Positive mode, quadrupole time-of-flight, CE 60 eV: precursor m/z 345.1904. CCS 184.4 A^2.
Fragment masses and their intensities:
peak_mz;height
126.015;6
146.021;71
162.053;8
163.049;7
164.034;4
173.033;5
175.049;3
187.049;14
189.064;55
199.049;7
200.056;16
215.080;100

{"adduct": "[M+H]+", "formula": "C16H23F3N4O", "smiles": "C1CN(c2cc(C(F)(F)F)ccn2)CCN1C(C)C(=O)NC(C)C"}
